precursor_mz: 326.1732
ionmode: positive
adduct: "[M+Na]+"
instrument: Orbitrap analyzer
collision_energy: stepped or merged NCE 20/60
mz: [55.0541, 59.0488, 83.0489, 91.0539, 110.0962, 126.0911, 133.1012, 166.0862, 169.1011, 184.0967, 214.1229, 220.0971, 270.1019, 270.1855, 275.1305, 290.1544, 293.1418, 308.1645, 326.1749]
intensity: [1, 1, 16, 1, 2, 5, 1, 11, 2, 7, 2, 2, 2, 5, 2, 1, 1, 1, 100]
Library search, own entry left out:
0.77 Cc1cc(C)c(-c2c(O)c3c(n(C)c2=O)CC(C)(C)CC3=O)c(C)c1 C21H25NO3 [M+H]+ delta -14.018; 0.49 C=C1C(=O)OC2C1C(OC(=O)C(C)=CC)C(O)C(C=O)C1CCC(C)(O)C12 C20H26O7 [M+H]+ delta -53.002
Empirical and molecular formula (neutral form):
C18H25NO3
